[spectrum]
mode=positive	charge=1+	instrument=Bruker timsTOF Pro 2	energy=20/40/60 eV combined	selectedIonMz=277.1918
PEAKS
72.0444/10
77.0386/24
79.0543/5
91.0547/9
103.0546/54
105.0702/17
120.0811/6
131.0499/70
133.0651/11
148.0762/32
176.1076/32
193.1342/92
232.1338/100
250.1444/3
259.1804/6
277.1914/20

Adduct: [M+H-H2O]+
Neutral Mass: 294.1943
Precursor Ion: C16H25N2O2+
Fragments: 232.1338 C14H18NO2+, 193.1342 C11H17N2O+, 148.0762 C9H10NO+
Formula: C16H26N2O3
Rdbe: 5
Groups: amide, lactam, methoxy
Smiles: COC1CCCCN(CC(=O)N2CCC(C)=C(C)C2)C1=O
